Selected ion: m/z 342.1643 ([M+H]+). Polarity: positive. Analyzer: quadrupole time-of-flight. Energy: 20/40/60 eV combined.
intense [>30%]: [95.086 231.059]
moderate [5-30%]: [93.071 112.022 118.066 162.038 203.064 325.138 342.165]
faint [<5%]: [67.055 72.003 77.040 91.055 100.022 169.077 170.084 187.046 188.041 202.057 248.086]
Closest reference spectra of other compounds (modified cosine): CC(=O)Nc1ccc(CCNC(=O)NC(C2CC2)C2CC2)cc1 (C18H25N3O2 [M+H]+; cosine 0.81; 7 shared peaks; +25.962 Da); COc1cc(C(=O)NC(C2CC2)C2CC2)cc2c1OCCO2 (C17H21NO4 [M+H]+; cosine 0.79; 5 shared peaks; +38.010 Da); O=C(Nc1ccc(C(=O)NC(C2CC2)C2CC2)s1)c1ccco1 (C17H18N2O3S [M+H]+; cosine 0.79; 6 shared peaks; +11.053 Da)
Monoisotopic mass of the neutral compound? 341.1562
Formula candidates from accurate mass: C19H23N3OS (+2.5 ppm), C15H23N3O6 (-4.9 ppm), C16H21F2N3O3 (+5.6 ppm), C14H29FNO3PS (-5.7 ppm); 44 CHNOPSFCl formulas within 10 ppm
What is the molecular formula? C19H23N3OS
Which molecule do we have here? N-(dicyclopropylmethyl)-3-{[(4-methyl-1,3-thiazol-2-yl)methyl]amino}benzamide
Write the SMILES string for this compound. Cc1csc(CNc2cccc(C(=O)NC(C3CC3)C3CC3)c2)n1
